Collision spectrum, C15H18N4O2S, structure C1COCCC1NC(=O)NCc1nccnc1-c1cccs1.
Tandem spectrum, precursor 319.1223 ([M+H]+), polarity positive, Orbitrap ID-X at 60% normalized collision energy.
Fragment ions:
m/z: 97.0105 131.0603 134.0058 148.0213 152.0163 175.0323
INTENSITY: 0.02 0.08 0.04 0.02 0.12 1.00
assignment: - - - - - [C9H7N2S+]
